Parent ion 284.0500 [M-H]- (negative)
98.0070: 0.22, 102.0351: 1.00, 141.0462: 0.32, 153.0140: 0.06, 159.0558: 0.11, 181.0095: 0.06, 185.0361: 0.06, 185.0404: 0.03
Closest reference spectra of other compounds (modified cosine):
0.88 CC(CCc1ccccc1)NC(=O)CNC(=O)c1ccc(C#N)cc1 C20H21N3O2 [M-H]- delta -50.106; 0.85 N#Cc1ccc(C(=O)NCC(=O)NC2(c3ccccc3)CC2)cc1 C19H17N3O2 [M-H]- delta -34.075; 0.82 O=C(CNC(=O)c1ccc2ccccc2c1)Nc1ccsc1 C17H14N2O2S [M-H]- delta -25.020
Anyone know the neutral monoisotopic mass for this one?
285.0572
What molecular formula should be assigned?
C14H11N3O2S
How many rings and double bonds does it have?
11
Please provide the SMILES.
c1(NC(=O)CNC(=O)c2ccc(C#N)cc2)ccsc1
Which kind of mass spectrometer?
Bruker timsTOF Pro 2
Which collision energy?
40 eV
CCS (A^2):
174.9
